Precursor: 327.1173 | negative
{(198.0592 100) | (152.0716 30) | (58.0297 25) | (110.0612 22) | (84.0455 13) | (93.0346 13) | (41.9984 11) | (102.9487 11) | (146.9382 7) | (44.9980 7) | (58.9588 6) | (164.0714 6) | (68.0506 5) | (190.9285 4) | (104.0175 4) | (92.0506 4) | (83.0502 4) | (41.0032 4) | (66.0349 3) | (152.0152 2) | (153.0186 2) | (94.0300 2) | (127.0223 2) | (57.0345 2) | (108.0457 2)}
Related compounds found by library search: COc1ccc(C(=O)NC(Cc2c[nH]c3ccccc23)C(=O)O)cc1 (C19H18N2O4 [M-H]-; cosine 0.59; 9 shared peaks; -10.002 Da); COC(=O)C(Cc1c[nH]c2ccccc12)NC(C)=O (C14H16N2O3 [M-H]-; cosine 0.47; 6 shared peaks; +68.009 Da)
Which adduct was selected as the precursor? [M-H]-
Formula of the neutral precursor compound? C18H20N2O2S
Translate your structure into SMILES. Cc1ccc(CNC(=O)CCSCc2c[nH]c3ccccc23)o1
Instrument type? Orbitrap ID-X, MSn scans merged into one pseudo-MS2
Energy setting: merged NCE 20/30/40/60
